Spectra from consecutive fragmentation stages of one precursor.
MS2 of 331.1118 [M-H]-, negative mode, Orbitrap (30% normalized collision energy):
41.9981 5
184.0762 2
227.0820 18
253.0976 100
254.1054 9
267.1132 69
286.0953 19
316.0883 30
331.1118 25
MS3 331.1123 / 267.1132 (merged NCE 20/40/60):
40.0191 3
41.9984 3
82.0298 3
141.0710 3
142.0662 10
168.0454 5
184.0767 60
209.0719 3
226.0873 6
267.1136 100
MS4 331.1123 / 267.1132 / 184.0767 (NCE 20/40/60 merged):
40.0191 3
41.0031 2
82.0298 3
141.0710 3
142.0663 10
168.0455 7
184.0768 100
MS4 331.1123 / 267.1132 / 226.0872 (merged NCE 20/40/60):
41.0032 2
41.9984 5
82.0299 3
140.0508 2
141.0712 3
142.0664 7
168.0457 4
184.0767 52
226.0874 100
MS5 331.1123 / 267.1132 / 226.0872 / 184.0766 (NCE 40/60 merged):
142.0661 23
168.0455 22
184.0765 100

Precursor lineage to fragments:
C17H19N2O3S-, minus CH4OS gives C16H15N2O2-, minus C4H5NO gives C12H10NO-
C17H19N2O3S-, minus CH4OS gives C16H15N2O2-, minus C2H3N gives C14H12NO2-, minus C2H2O gives C12H10NO-
FORMULA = C17H20N2O3S
SMILES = c1cccc(-c2cc(C(=O)NC(C)C[S+](C)[O-])c(=O)[nH]c2C)c1
